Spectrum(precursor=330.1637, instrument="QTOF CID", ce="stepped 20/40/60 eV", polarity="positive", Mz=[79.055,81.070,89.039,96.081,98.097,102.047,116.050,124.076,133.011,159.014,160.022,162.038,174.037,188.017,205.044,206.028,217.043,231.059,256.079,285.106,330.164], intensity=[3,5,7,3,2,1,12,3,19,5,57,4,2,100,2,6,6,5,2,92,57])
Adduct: [M+H]+. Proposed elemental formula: C18H23N3OS. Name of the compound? N,N-dimethyl-1-(4-phenyl-1,3-thiazole-2-carbonyl)azepan-4-amine. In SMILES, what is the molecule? CN(C)C1CCCN(C(=O)c2nc(-c3ccccc3)cs2)CC1.
